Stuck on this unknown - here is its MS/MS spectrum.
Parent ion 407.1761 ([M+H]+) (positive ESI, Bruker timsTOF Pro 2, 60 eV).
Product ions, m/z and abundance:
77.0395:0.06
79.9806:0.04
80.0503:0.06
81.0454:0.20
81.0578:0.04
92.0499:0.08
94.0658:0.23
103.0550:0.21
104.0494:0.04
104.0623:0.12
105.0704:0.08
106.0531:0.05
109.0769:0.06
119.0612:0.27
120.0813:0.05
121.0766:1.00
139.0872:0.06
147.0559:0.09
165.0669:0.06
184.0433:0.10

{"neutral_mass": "406.1675", "precursor_ion": "C19H27N4O4S+", "fragments": "121.0766 C7H9N2+, 119.0612 C7H7N2+, 103.0550 C8H7+, 94.0658 C6H8N+, 81.0454 C4H5N2+", "diagnostic_ions": "77.0395 = phenyl", "formula": "C19H26N4O4S", "name": "(2S,3S)-2-[1-(propan-2-yl)-1H-pyrazol-5-yl]-N-[1-(3-sulfamoylphenyl)ethyl]oxolane-3-carboxamide", "smiles": "CC(NC(=O)C1CCOC1c1ccnn1C(C)C)c1cccc(S(N)(=O)=O)c1"}
